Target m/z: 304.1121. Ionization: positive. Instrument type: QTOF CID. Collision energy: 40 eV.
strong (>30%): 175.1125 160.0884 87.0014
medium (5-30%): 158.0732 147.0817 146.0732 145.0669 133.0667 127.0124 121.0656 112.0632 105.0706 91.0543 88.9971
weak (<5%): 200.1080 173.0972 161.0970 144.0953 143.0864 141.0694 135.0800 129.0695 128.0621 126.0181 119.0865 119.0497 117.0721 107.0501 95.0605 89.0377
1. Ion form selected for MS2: [M+H]+
2. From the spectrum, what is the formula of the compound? C15H17N3O2S
3. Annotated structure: COc1ccc2c(c1)CCCC2CNC(=O)c1cnns1
